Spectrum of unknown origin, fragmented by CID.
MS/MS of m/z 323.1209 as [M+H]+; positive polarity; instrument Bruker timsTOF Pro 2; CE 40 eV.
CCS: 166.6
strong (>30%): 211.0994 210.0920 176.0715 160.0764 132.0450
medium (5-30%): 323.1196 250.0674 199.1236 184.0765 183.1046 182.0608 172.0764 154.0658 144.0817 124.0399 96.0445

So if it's [M+H]+, the molecule itself is 323.1209 - 1.0073 = 322.1136 Da.
Elemental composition C16H16F2N2O3 (+2.2 ppm, RDBE 9), picked from 60 formulas within 10 ppm.
Fragment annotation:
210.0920 C11H13FNO2+, loss of C5H4FNO
96.0445 C5H6NO+, loss of C11H11F2NO2
Fragments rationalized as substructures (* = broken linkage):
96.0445 *c1ocnc1CC
All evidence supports C16H16F2N2O3 with the connectivity C(=O)(c1ocnc1CC)N1CCCc2cccc(OC(F)F)c21.
